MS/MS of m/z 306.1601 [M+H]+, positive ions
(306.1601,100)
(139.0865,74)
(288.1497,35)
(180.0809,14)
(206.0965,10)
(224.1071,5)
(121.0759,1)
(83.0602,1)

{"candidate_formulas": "C19H19N3O (0.0 ppm), C13H24ClF4N (-1.7 ppm), C14H19F4N3 (+4.3 ppm), C8H22ClF2N7O (-4.6 ppm); 10 CHNOPSFCl formulas within 5 ppm", "formula": "C19H19N3O", "rdbe": "12", "smiles": "Cc1ccn(CC(O)Cn2c3ccccc3c3ccccc32)n1", "instrument": "Orbitrap ID-X", "collision_energy": "20% (normalized)"}
